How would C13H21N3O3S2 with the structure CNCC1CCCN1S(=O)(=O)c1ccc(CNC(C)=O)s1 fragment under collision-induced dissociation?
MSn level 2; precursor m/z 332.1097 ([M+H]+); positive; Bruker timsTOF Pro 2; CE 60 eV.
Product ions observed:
-----
70.065 161;
78.034 1000;
85.011 95;
97.011 290;
100.022 265;
112.022 767;
124.022 274;
128.017 439
-----
